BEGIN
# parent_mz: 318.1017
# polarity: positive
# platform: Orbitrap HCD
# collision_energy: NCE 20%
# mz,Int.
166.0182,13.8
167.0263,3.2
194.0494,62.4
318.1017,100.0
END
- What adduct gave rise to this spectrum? [M+H]+
- What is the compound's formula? C14H15N5O2S
- Give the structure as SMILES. COc1ccccc1OCCSc1nc2ncnc(N)c2[nH]1
